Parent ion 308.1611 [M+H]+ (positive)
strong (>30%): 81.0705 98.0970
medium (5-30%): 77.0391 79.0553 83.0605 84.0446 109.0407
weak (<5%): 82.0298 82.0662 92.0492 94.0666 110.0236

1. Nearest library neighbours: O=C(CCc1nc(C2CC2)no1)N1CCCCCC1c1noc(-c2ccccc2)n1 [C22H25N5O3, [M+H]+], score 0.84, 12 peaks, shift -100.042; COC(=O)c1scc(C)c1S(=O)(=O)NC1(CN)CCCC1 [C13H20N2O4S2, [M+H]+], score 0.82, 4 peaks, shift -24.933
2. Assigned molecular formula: C15H21N3O4
3. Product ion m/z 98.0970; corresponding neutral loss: C9H10N2O4
4. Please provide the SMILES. O=C(CCc1nc(C2CC2)no1)NC1(C(=O)O)CCCCC1
5. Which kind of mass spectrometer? Bruker timsTOF Pro 2
6. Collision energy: 60 eV
7. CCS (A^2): 171.2
